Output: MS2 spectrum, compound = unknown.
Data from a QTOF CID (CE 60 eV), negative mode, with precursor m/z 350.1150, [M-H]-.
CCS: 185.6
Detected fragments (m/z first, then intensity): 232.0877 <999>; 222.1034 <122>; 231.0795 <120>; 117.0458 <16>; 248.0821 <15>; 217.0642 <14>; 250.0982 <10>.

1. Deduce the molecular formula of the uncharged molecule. C19H17N3O4
2. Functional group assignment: carboxylic acid, amide, phenol, benzene ring
3. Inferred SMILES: Cc1ccc(-c2nc3ccccc3nc2O)c(NC(=O)CCC(=O)O)c1
4. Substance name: 3-{[2-(3-hydroxyquinoxalin-2-yl)-5-methylphenyl]carbamoyl}propanoic acid
